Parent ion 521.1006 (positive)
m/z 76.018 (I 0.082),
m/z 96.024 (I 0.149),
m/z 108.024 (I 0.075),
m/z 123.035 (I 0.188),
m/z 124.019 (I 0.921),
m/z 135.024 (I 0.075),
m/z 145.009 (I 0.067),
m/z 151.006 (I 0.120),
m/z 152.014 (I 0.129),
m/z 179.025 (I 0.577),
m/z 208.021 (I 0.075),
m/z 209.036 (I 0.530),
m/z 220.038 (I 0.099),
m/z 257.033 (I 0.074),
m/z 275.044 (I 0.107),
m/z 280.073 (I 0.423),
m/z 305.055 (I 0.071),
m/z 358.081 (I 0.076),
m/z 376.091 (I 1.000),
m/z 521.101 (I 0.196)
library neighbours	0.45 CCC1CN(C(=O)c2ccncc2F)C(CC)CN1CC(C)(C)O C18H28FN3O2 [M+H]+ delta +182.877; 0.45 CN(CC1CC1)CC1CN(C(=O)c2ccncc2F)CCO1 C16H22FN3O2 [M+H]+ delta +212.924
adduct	[M+H]+
neutral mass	520.0937
candidate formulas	C21H18ClF5N4O4 (-0.7 ppm), C19H23ClF5N2O5P (-3.9 ppm), C23H21ClF4O7 (+4.1 ppm); 330 CHNOPSFCl formulas within 5 ppm
formula	C21H18ClF5N4O4
precursor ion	C21H19ClF5N4O4+
smiles	C(=O)(Nc1c(F)cccc1Cl)c1cc(F)c(-n2nc(CO)n(CC)c2=O)cc1OC(C)C(F)(F)F
instrument	Orbitrap ID-X, MSn scans merged into one pseudo-MS2
collision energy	NCE 20/30/40/60 merged
